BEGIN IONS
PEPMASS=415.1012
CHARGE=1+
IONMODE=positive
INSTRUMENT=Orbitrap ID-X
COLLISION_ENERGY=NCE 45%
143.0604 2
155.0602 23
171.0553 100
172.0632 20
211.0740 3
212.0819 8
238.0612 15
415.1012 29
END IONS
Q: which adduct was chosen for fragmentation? [M+H]+
Exact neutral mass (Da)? 414.0940
Possible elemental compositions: C20H13F3N4O3 (-0.1 ppm), C17H18Cl2F2N6 (+0.3 ppm), C12H25F2O9PS (+3.4 ppm), C9H25Cl2FN8OS2 (-3.5 ppm), C14H23F5O4S2 (-4.5 ppm); 127 CHNOPSFCl formulas within 5 ppm
Elemental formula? C20H13F3N4O3
Report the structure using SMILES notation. O=C(Cc1nnc(-c2ccc3ncccc3c2)o1)Nc1ccc(OC(F)(F)F)cc1
